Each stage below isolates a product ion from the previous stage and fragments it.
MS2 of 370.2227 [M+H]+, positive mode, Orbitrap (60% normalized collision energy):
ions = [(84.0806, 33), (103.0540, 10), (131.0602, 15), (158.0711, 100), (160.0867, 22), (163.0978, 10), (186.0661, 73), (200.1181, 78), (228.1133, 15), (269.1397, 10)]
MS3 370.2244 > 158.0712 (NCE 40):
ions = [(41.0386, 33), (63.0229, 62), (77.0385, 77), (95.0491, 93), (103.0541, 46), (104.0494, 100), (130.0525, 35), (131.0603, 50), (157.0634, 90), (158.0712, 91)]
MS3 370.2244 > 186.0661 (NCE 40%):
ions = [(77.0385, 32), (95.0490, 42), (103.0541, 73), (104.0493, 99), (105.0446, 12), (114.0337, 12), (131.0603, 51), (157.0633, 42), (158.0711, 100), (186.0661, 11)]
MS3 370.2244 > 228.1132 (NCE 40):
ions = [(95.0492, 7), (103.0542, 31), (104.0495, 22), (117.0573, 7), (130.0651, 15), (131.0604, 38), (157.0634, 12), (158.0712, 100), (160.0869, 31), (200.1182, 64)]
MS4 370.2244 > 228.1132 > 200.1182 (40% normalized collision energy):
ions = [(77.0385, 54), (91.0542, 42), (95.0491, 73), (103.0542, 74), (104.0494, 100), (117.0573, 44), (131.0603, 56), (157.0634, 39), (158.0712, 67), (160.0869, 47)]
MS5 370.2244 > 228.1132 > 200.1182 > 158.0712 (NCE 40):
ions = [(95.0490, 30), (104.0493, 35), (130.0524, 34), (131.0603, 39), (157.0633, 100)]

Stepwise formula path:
C20H28N5O2+ -(C11H20N2O2)-> C9H8N3+
C20H28N5O2+ -(C10H20N2O)-> C10H8N3O+
C20H28N5O2+ -(C7H14N2O)-> C13H14N3O+ -(CO)-> C12H14N3+ -(C3H6)-> C9H8N3+
What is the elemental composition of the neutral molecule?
C20H27N5O2
2D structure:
CC(=O)NC1CCCN(C(=O)c2cc(C3CC3)nc3c2cnn3C(C)C)C1
